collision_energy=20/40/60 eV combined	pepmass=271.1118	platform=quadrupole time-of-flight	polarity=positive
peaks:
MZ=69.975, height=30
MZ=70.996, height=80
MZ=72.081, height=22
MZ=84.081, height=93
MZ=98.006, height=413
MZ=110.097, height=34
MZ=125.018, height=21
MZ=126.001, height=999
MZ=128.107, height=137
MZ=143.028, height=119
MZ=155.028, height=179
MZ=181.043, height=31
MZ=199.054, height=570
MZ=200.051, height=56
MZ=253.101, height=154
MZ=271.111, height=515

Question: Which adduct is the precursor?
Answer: [M+H]+
Question: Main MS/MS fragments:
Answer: 199.054 C8H11N2O2S+; 126.001 C5H4NOS+; 98.006 C4H4NS+
Question: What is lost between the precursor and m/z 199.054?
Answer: C4H8O
Question: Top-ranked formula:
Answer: C12H18N2O3S
Question: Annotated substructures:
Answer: amide, alcohol, morpholine
Question: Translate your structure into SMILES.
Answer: Cc1cc(C(=O)N2CC(CO)OC(C)(C)C2)ns1
